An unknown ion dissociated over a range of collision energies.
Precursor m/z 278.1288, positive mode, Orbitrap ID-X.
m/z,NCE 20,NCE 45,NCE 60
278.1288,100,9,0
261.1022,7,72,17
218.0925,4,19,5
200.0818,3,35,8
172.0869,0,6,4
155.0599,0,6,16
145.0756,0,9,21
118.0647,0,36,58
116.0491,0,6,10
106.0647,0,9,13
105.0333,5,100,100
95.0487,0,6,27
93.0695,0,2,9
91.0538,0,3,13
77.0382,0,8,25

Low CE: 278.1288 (C17H16N3O+) most intense. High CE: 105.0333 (C7H5O+) most intense.
1. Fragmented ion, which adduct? [M+H]+
2. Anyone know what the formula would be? C17H15N3O
3. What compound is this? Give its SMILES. c1cc(C)ccc1-n1cnc(N)c1C(=O)c1ccccc1
